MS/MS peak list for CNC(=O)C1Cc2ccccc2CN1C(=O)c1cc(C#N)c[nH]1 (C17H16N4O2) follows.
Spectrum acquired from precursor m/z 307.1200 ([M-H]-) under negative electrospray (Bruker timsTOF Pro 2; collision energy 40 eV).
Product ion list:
s (30-100%): 91.030 [C5H3N2-],116.025 [C6H2N3-],148.052 [C7H6N3O-],158.061 [C10H8NO-],176.072 | m (5-30%): 90.022 [C5H2N2-],105.070 [C8H9-],118.017 [C6H2N2O-],130.066 [C9H8N-],132.081 [C9H10N-],134.035 [C6H4N3O-],184.041 [C11H6NO2-],232.087 [C15H10N3-],248.082 [C15H10N3O-],250.098 [C15H12N3O-],258.067 [C16H8N3O-]
Ion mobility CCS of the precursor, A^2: 184.8
